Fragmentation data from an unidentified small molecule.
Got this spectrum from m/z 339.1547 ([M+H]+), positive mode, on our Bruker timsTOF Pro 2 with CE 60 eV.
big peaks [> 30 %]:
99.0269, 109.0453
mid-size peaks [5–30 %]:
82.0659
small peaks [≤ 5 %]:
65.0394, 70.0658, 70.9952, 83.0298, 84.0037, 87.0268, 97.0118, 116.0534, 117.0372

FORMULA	C17H23FN2O2S
GROUPS	alcohol; urea; thioether; benzene ring; aryl fluoride
SMILES	O=C(NCC1(O)CCSC1)NCC1(c2ccc(F)cc2)CCC1
NAME	3-{[1-(4-fluorophenyl)cyclobutyl]methyl}-1-[(3-hydroxythiolan-3-yl)methyl]urea
